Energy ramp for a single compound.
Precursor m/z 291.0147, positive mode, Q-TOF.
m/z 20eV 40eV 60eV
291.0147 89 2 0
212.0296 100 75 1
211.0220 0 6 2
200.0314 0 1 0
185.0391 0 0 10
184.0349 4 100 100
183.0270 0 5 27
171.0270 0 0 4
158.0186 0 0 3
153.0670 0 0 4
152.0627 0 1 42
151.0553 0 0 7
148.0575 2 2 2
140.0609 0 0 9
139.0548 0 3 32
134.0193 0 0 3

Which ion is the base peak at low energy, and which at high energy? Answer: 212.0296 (C13H8OS+) and 184.0349 (C12H8S+), respectively.
Adduct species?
[M+H-H2O]+
Q: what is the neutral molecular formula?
C14H12O4S2
Best-matching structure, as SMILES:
CS(=O)(=O)c1ccc(Sc2ccccc2C(=O)O)cc1
